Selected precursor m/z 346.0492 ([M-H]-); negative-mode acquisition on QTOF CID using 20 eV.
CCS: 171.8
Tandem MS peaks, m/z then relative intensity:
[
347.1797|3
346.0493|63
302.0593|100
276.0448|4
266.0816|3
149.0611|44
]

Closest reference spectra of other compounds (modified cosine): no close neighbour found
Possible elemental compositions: C8H16ClF2N7S2 (-0.1 ppm), C8H16ClFN5O5P (+0.9 ppm), C17H14ClNO5 (+1.2 ppm), C21H11F2NS (-4.5 ppm), C7H13Cl2F2N9O (-6.7 ppm); 105 CHNOPSFCl formulas within 10 ppm
Q: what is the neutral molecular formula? C17H14ClNO5
What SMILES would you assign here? O=C(Cc1ccc2c(c1)OCCO2)Nc1cc(Cl)cc(C(=O)O)c1
